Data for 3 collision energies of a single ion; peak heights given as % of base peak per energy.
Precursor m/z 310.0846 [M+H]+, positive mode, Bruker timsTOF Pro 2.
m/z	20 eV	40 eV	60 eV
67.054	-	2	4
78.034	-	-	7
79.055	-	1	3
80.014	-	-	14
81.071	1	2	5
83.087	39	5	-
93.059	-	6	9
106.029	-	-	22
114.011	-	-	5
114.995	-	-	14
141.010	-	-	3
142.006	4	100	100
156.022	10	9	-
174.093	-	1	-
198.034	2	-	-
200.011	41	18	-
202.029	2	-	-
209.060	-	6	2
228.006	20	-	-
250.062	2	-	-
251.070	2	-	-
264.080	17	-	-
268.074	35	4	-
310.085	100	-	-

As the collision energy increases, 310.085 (C15H17ClNO4+) gives way to 142.006 (C6H5ClNO+) as the dominant ion.
fragments: 268.074 C13H15ClNO3+, 264.080 C14H15ClNO2+, 228.006 C9H7ClNO4+, 200.011 C8H7ClNO3+, 156.022 C7H7ClNO+, 142.006 C6H5ClNO+, 106.029 C6H4NO+, 83.087 C6H11+
formula: C15H16ClNO4
name: 2-{2-chloro-4-[2-(cyclopent-2-en-1-yl)acetamido]phenoxy}acetic acid
smiles: O=C(O)COc1ccc(NC(=O)CC2C=CCC2)cc1Cl
